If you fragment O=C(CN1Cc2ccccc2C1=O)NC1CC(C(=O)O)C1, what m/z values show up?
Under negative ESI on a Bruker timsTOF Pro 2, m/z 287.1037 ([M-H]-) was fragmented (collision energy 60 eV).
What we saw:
114.0561 [676] 116.0503 [79] 128.0497 [59] 131.0384 [68] 132.0447 [63] 144.0457 [999].
